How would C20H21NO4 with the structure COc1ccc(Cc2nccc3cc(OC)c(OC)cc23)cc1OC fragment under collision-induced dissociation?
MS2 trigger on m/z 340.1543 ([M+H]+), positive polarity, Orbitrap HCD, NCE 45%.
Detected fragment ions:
123.0440; 0.04 / 171.0681; 0.23 / 172.0759; 0.03 / 187.0631; 0.06 / 202.0865; 1.00 / 203.0945; 0.06 / 295.1210; 0.04 / 296.1286; 0.16 / 310.1073; 0.03 / 324.1234; 0.90 / 325.1312; 0.07 / 340.1545; 0.26.
